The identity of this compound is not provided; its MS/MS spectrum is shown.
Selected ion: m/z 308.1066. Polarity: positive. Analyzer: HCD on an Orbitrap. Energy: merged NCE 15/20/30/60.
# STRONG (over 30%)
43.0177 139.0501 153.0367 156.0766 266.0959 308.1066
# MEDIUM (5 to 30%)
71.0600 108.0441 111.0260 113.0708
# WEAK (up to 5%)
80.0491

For [M+H]+ the neutral molecule weighs 308.1066 - 1.0073 = 307.0993.
25 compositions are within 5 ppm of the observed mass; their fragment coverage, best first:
C14H17N3O3S +0.9 ppm, 100%
C11H18FN3O4S -2.9 ppm, 100%
C8H18N7O2PS +4.2 ppm, 100%
Equal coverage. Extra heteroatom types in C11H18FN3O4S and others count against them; C14H17N3O3S stands (+0.9 ppm, RDBE 8).
Assigned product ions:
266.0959 C12H16N3O2S+, loss of C2H2O
156.0766 C6H10N3O2+, loss of C8H8OS
153.0367 C8H9OS+, loss of C6H9N3O2
139.0501 C6H7N2O2+, loss of C8H11NOS
113.0708 C5H9N2O+, loss of C9H9NO2S
111.0260 C6H7S+, loss of C8H11N3O3
71.0600 C3H7N2+, loss of C11H11NO3S
43.0177 C2H3O+, loss of C12H15N3O2S
Fragmentation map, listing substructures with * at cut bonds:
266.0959 *c1ccc(CCNC(=O)c2cn(C)nc2OC)s1
156.0766 *NC(=O)c1cn(C)nc1OC
153.0367 *CCc1ccc(C(C)=O)s1
139.0501 *C(=O)c1cn(C)nc1OC
Thus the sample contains N-(2-(5-acetylthiophen-2-yl)ethyl)-3-methoxy-1-methyl-1H-pyrazole-4-carboxamide (C14H17N3O3S), drawn as COc1nn(C)cc1C(=O)NCCc1ccc(C(C)=O)s1.
